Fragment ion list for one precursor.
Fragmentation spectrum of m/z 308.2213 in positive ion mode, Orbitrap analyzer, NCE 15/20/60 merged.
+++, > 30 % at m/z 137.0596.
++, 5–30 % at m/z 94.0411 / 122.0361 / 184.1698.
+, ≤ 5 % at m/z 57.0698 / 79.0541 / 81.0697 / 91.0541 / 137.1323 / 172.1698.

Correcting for [M+H]+, the parent compound comes out at 308.2213 - 1.0073 = 307.2140 Da.
At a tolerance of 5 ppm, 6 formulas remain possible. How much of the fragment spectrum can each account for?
C13H30ClN5O +0.4 ppm, 92%
C12H30N5O2P +1.0 ppm, 28%
C18H29NO3 -2.3 ppm, 100%
C11H26FN7O2 +2.7 ppm, 28%
C11H29N7OS -4.6 ppm, 80%
Result: C18H29NO3 explains the most MS/MS signal at -2.3 ppm, RDBE 5.
Explained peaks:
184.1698 C11H22NO+, loss of C7H8O2
137.0596 C8H9O2+, loss of C10H21NO
122.0361 C7H6O2+, loss of C11H24NO
94.0411 C6H6O+, loss of C12H24NO2
Explained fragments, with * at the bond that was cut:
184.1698 *CNC(=O)CCCCCCC(C)C
137.0596 *Cc1ccc(O)c(OC)c1
122.0361 *c1ccc(O)c(OC)c1
94.0411 *c1ccc(O)c(*)c1
Compound: Dihydrocapsaicin. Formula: C18H29NO3. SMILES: COc1cc(CNC(=O)CCCCCCC(C)C)ccc1O.
Compound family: Methoxyphenols
Reported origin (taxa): Capsicum annuum, Capsicum pubescens
